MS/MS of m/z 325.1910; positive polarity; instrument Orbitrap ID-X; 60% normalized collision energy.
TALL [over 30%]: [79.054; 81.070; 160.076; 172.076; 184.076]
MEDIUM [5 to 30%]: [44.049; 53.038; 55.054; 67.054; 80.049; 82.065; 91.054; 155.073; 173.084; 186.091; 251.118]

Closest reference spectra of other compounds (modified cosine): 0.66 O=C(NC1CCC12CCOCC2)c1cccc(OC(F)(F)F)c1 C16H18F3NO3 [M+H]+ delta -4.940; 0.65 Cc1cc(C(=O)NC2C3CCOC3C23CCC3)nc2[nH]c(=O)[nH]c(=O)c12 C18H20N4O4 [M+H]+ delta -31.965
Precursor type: [M+H]+
State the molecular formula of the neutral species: C20H24N2O2
Origin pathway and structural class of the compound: Alkaloids; Tryptophan alkaloids
Candidate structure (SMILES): C=CC1CN2CCC1CC2C(O)c1ccnc2ccc(OC)cc12
Chemical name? 6'-Methoxycinchonan-9-ol
Best-documented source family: Rubiaceae
